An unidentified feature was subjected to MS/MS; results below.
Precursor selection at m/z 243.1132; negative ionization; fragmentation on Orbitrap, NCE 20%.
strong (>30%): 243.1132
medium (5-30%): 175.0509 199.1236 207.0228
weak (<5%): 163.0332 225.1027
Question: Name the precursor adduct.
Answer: [M-H]-
Question: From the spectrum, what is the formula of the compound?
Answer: C14H16N2O2
Question: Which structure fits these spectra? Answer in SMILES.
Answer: O=C(O)C1CCCCC1c1nc2ccccc2[nH]1
